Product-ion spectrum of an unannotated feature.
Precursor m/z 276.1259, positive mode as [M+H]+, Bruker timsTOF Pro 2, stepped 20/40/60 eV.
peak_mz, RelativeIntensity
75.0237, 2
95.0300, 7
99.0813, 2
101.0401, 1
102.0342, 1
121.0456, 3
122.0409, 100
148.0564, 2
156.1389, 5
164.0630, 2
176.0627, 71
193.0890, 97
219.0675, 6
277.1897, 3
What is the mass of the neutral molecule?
275.1182
Parent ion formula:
C13H15FN5O+
Single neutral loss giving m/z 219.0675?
C3H7N
Which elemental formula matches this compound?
C13H14FN5O
Total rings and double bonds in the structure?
9
Please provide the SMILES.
O=C(NCc1nc(-c2ccc(F)cc2)n[nH]1)NC1CC1
